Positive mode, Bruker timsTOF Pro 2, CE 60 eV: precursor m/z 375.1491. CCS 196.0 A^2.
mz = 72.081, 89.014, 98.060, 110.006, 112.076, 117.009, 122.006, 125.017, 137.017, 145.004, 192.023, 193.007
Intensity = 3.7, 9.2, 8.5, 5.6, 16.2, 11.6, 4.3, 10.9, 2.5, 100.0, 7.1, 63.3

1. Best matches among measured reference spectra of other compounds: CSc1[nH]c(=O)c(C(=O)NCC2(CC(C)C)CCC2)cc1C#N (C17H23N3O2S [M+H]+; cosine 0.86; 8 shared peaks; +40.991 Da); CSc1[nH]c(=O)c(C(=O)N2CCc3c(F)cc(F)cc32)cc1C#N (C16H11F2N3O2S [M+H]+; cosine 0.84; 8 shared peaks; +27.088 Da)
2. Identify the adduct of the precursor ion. [M+H]+
3. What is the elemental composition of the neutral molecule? C18H22N4O3S
4. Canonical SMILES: CSc1[nH]c(=O)c(C(=O)NC2CCC(C(=O)N3CCCC3)C2)cc1C#N
